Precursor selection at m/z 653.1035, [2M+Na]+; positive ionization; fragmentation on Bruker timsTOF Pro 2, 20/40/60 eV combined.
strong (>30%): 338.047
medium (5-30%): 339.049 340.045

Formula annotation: C16H13NO4S. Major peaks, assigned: 338.047 C16H13NNaO4S+.
